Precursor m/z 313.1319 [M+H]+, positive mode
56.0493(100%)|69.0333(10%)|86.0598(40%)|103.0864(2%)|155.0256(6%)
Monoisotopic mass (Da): 312.1241
Which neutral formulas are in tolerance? C10H18F2N4O5 (+0.3 ppm), C11H22FN2O5P (-1.3 ppm), C15H21ClN2O3 (+1.8 ppm), C14H21N2O4P (+2.3 ppm), C13H17F5N2O (-4.7 ppm); 19 CHNOPSFCl formulas within 5 ppm
Which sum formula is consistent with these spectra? C15H21ClN2O3
Deduced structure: Cc1cc(Cl)ccc1OCCCC(=O)NN1CCOCC1
Instrument: Orbitrap ID-X
Which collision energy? NCE 60
